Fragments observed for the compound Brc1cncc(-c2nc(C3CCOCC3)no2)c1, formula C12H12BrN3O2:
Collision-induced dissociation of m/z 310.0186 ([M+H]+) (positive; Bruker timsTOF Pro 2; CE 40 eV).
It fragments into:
155.944[0.43]|156.953[1.00]|157.960[0.26]|180.940[0.21]|182.955[0.44]|183.940[0.12]|208.934[0.13]|225.961[0.85]
Collision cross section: 170.8
